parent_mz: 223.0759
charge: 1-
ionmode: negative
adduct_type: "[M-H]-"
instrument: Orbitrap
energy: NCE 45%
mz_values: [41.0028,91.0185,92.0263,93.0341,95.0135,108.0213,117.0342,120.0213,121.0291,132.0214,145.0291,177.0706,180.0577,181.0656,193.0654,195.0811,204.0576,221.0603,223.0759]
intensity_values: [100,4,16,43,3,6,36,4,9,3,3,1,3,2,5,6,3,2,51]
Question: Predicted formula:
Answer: C15H12O2
Question: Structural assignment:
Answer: O=C(C=Cc1ccccc1)c1ccc(O)cc1
Question: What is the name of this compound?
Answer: 4'-Hydroxychalcone
